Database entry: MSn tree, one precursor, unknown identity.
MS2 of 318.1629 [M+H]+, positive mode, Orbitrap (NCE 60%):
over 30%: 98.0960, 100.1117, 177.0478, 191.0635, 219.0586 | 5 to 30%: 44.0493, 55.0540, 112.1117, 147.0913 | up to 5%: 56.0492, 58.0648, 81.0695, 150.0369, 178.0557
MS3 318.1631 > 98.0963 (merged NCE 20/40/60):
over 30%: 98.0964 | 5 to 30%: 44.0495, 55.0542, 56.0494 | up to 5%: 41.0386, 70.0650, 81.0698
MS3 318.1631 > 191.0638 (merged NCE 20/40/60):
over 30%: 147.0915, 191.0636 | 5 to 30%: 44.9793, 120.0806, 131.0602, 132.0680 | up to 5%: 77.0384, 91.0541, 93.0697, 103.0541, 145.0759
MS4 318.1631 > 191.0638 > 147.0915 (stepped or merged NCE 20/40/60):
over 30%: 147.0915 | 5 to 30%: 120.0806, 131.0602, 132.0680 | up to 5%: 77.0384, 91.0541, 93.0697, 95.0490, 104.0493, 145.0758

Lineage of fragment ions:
C17H24N3OS+ -(C11H12N2OS)-> C6H12N+
C17H24N3OS+ -(C7H13NO)-> C10H11N2S+ -(CS)-> C9H11N2+
- So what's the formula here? C17H23N3OS
- Library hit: 2-(1-azepanyl)-2-oxoethyl 5,6-dimethyl-1H-benzimidazol-2-yl sulfide
- Give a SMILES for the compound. Cc1cc2nc(SCC(=O)N3CCCCCC3)[nH]c2cc1C
